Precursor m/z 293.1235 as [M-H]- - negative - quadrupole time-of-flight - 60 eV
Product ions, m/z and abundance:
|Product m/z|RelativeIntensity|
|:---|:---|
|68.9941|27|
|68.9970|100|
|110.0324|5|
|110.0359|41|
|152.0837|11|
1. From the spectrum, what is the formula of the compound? C11H17F3N4O2
2. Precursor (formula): C11H16F3N4O2-
3. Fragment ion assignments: 110.0359 C4H4N3O-, 68.9941 CF3-
4. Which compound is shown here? 5-{1-[2-(2,2,2-trifluoroethoxy)ethyl]piperidin-3-yl}-2,3-dihydro-1H-1,2,4-triazol-3-one
5. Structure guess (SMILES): O(CCN1CCCC(c2nc(=O)[nH][nH]2)C1)CC(F)(F)F
